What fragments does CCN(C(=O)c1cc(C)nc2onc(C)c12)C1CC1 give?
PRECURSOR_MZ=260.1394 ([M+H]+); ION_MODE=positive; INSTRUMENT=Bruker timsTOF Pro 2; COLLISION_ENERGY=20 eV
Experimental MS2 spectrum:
# m/z,Relative intensity %,ion
148.073,12,
150.079,8,
175.050,9,C9H7N2O2+
176.073,29,
177.067,48,C9H9N2O2+
191.081,34,
204.080,23,
205.096,12,
218.093,51,C11H12N3O2+
219.113,9,
220.109,9,C11H14N3O2+
231.105,14,
232.109,55,C12H14N3O2+
260.140,100,C14H18N3O2+
